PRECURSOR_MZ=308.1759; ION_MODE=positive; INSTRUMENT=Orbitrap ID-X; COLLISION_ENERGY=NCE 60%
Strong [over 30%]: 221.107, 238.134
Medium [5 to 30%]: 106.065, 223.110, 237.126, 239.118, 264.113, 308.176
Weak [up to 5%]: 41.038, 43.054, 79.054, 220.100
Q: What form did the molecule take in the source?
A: [M+H]+
Q: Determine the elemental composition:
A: C19H21N3O
Q: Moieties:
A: amide, benzene ring, imidazole
Q: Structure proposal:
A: CCCC(=O)Nc1cc(-c2nc3ccc(C)cc3[nH]2)ccc1C
Q: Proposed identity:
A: N-[2-METHYL-5-(6-METHYL-1H-1,3-BENZODIAZOL-2-YL)PHENYL]BUTANAMIDE
